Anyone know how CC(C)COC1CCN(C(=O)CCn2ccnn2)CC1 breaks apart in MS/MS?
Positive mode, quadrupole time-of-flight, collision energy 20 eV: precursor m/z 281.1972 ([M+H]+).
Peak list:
84.081:4[C5H10N+] 124.051:4[C5H6N3O+] 128.071:4[C6H10NO2+] 138.092:5[C8H12NO+] 212.165:100[C12H22NO2+] 253.192:10 281.197:9[C14H25N4O2+]
Ion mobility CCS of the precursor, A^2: 175.2
